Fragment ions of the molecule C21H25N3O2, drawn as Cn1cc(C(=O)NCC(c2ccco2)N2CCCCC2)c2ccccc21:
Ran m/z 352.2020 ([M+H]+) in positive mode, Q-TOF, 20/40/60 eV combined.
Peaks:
        m/e rel_int [%]       label
-----------------------------------
    352.203           6 C21H26N3O2+
    267.114          27 C16H15N2O2+
    158.061         100    C10H8NO+
    130.066          10      C9H8N+
    103.054           3
